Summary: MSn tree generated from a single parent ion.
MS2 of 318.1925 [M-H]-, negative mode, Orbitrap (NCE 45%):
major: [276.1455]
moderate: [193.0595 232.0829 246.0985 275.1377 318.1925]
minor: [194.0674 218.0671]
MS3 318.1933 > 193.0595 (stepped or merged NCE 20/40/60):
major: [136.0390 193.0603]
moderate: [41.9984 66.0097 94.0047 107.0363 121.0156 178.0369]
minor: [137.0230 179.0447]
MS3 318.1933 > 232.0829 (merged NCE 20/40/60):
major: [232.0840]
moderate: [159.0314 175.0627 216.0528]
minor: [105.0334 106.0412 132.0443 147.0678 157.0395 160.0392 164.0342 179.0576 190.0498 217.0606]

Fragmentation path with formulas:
C16H24N5O2- -(C9H17)-> C7H7N5O2-
C16H24N5O2- -(C6H14)-> C10H10N5O2-
{"formula": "C16H25N5O2", "smiles": "CC(C)n1c(NC2CCCCC2)nc2c1c(=O)n(C)c(=O)n2C"}
